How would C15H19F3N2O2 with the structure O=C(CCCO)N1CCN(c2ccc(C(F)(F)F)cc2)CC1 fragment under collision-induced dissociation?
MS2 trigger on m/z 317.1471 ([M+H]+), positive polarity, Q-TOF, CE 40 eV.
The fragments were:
188.069; I=100.0
231.110; I=92.4
299.136; I=28.8
229.095; I=16.2
87.044; I=14.3
215.081; I=13.4
257.090; I=11.4
214.083; I=11.1
69.033; I=10.2
119.073; I=9.3
172.037; I=6.6
112.075; I=6.2
